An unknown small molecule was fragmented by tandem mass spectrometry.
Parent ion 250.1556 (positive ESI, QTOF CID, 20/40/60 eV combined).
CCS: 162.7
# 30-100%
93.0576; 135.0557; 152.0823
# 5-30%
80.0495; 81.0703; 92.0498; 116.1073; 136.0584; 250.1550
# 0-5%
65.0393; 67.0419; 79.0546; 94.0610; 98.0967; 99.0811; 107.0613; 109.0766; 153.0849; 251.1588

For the [M+H]+ case the neutral comes to 250.1556 - 1.0073 = 249.1483 Da.
Even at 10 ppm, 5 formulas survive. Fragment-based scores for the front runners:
C10H20FN3O3 -2.2 ppm, 14%
C13H19N3O2 +2.4 ppm, 95%
C8H20ClN7 +5.8 ppm, 54%
On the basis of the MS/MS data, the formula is C13H19N3O2 (+2.4 ppm; 6 rings and double bonds).
Formulas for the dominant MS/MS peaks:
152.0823 C7H10N3O+, loss of C6H10O
135.0557 C7H7N2O+, loss of C6H13NO
116.1073 C6H14NO+, loss of C7H6N2O
93.0576 C6H7N+, loss of C7H13N2O2
92.0498 C6H6N+, loss of C7H14N2O2
Likely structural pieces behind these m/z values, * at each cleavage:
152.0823 *NC(=O)NCc1cccnc1
135.0557 *C(=O)NCc1cccnc1
116.1073 *NC1(CO)CCCC1
93.0576 *Cc1cccnc1
Identified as O=C(NCc1cccnc1)NC1(CO)CCCC1 (molecular formula C13H19N3O2).
